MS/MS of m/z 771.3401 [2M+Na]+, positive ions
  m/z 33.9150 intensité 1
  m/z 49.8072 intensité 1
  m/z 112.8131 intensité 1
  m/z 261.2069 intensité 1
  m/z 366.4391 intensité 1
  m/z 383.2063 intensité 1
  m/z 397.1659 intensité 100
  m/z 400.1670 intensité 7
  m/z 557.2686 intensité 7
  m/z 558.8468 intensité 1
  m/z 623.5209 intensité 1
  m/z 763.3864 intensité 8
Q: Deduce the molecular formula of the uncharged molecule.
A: C22H22N4O2
Q: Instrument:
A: Bruker timsTOF Pro 2
Q: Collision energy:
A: 20 eV
Q: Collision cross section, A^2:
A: 276.4
